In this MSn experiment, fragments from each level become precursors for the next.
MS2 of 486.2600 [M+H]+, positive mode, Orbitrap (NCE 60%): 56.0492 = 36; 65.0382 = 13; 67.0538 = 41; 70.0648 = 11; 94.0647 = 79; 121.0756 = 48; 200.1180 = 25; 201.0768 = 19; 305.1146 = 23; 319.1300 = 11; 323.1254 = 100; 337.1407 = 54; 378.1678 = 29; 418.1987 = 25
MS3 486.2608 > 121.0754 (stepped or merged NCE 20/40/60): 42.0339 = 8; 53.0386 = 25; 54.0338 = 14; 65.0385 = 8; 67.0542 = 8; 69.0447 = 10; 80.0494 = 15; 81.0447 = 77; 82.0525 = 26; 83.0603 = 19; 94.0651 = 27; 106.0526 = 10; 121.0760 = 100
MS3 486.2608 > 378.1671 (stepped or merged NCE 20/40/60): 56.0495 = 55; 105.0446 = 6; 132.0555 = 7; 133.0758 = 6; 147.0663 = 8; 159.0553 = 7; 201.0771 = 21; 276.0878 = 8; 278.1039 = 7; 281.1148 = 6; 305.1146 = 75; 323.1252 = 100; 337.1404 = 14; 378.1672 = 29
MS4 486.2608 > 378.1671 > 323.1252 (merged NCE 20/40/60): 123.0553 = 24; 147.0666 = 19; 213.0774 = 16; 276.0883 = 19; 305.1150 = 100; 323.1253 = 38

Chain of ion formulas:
C27H32N7O2+ -(C20H23N5O2)-> C7H9N2+
C27H32N7O2+ -(C8H12)-> C19H20N7O2+ -(C3H5N)-> C16H15N6O2+
Formula: C27H31N7O2
Name: Palbociclib-propargyl
Smiles: C1CN(CC#C)CCN1c1ccc(Nc2ncc3c(C)c(C(C)=O)c(=O)n(C4CCCC4)c3n2)nc1
